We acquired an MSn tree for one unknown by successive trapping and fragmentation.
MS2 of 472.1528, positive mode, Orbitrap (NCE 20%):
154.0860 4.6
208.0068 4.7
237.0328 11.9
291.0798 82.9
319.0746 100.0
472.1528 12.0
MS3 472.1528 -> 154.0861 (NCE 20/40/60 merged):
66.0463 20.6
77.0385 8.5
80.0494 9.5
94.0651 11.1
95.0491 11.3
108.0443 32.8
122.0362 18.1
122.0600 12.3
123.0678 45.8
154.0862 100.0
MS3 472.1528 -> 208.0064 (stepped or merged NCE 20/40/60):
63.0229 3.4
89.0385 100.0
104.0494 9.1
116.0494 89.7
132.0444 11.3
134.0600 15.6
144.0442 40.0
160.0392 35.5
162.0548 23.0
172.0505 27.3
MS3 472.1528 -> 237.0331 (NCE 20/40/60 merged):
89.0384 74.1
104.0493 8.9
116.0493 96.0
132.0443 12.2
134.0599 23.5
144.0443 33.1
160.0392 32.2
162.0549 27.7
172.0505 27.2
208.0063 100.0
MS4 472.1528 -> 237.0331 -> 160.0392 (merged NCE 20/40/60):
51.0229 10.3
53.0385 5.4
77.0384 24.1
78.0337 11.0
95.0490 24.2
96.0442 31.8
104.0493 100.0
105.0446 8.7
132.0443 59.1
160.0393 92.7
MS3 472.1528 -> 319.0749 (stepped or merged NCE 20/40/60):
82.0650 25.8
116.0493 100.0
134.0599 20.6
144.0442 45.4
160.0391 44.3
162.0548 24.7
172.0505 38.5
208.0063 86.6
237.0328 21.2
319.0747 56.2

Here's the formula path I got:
C23H26N3O6S+ -(C15H14N2O4S)-> C8H12NO2+
C23H26N3O6S+ -(C14H20N2O3)-> C9H6NO3S+
C23H26N3O6S+ -(C13H17NO3)-> C10H9N2O3S+ -(CH3NOS)-> C9H6NO2+
C23H26N3O6S+ -(C8H11NO2)-> C15H15N2O4S+
ADDUCT	[M+H]+
FORMULA	C23H25N3O6S
NAME	N-(2,4-dimethoxyphenyl)-1-[(2-oxo-1,2-dihydroquinolin-6-yl)sulfonyl]piperidine-4-carboxamide
SMILES	c1cc(=O)[nH]c2ccc(S(=O)(=O)N3CCC(C(=O)Nc4ccc(OC)cc4OC)CC3)cc12
